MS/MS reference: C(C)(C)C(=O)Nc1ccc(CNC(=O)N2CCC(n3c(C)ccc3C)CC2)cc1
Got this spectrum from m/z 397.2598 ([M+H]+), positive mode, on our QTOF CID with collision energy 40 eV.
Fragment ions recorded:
[[82.065,0.03][C5H8N+] [84.081,0.13][C5H10N+] [94.066,0.03][C6H8N+] [96.081,0.04][C6H10N+] [106.066,1.00][C7H8N+] [124.112,0.03][C8H14N+] [136.113,0.07][C9H14N+] [164.108,0.09][C10H14NO+] [176.107,0.13][C11H14NO+] [177.103,0.07][C10H13N2O+] [179.156,0.03][C11H19N2+] [205.134,0.15][C12H17N2O+]]
